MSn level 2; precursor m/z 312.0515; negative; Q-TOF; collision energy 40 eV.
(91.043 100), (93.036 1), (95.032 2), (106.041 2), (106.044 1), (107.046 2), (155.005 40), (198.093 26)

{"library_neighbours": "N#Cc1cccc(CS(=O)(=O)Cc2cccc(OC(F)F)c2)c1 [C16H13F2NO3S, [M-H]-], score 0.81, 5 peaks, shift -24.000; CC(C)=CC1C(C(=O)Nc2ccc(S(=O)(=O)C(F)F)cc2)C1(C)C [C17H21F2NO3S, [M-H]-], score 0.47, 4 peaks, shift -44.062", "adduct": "[M-H]-", "neutral_mass": "313.0584", "formula": "C14H13F2NO3S", "groups": "sulfone, benzene ring, pyridine", "smiles": "O=S(=O)(Cc1ccncc1)Cc1cccc(OC(F)F)c1", "name": "4-({[3-(difluoromethoxy)phenyl]methanesulfonyl}methyl)pyridine"}
